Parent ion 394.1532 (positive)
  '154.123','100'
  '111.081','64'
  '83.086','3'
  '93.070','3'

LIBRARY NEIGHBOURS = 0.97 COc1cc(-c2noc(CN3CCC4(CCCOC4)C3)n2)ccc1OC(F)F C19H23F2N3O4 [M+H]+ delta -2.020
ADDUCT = [M+H]+
FORMULA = C19H24ClN3O4
SMILES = C1OCCCC12CCN(Cc1nc(-c3cc(Cl)c(OC)c(OC)c3)no1)C2
INSTRUMENT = Bruker timsTOF Pro 2
COLLISION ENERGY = 40 eV
CCS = 201.9
